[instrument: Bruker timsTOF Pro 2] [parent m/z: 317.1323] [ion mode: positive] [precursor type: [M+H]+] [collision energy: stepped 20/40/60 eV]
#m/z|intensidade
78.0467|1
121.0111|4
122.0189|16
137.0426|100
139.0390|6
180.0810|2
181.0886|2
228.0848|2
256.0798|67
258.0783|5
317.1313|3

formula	C17H20N2O2S
smiles	CSc1ccc(CNc2cccc(C(=O)NCCO)c2)cc1
